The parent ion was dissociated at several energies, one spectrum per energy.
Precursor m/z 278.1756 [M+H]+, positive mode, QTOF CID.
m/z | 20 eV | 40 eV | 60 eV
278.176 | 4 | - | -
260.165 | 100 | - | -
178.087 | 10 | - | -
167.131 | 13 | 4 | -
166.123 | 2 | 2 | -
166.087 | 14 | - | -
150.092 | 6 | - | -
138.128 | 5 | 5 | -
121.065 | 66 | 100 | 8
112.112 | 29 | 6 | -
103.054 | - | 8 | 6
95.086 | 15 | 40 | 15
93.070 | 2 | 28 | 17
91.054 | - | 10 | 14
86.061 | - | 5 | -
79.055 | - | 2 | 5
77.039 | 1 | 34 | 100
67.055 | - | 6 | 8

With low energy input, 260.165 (C16H22NO2+) is the prominent product ion; with high energy input, 77.039 (C6H5+) is.
Q: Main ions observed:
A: 260.165 C16H22NO2+, 178.087 C10H12NO2+, 167.131 C10H17NO+, 166.087 C9H12NO2+, 121.065 C8H9O+, 112.112 C7H14N+, 95.086 C7H11+, 93.070 C7H9+
Q: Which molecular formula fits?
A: C16H23NO3
Q: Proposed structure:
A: CC(Oc1ccccc1)C(=O)NCC1CCCCC1O
